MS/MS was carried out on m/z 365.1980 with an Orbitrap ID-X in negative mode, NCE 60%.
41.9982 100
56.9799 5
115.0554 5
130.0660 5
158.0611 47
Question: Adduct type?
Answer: [M-H]-
Question: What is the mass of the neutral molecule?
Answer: 366.2056
Question: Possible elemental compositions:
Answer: C21H26N4O2 (-0.8 ppm), C14H23FN10O (+3.4 ppm), C18H32F2O3S (+3.4 ppm); 20 CHNOPSFCl formulas within 5 ppm
Question: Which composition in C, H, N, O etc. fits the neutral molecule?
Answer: C21H26N4O2
Question: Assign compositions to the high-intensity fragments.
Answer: 158.0611 C10H8NO-, 115.0554 C9H7-, 41.9982 CNO-
Question: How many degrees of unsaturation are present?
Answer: 11
Question: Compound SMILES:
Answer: Cn1cc(C(=O)NCCC2C(=O)Nc3ccccc32)c(C2CCCCC2)n1
